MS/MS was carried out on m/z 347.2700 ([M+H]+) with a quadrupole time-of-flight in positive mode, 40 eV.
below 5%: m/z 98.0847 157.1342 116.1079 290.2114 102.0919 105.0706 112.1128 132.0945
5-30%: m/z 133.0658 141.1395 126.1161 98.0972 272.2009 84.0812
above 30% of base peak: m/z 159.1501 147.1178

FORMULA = C21H34N2O2
SMILES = CC(O)CN1CCN(C(=O)CCc2ccc(C(C)(C)C)cc2)C(C)C1
